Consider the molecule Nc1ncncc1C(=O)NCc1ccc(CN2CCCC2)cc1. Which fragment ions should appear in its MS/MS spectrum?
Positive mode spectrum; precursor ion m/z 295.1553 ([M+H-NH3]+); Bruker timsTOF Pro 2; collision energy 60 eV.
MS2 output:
77.0388:12 97.0403:2 101.0391:2 103.0544:54 104.0496:9 128.0496:3 130.0655:100 134.0477:2
